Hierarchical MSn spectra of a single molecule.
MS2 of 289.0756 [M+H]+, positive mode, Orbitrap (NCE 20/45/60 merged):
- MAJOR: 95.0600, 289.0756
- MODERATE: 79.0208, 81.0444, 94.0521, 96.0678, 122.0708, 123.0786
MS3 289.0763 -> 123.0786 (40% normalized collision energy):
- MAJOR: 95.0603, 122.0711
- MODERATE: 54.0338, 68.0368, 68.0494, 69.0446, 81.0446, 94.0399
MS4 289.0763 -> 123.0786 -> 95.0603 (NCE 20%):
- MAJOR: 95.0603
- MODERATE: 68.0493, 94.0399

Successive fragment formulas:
C13H13N4O2S+ -(C7H4NO2S)-> C6H9N3+ -(CH2N)-> C5H7N2+
Q: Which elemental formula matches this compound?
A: C13H12N4O2S
Q: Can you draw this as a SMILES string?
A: N#Cc1ccc(S(=O)(=O)N2CCn3nccc3C2)cc1
